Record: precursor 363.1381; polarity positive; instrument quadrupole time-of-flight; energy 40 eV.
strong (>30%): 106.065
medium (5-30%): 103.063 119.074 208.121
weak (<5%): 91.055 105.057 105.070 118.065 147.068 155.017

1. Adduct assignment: [M+H]+
2. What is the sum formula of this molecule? C18H22N2O4S
3. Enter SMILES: c1ccccc1N(CCC(=O)NCCO)S(=O)(=O)c1ccc(C)cc1
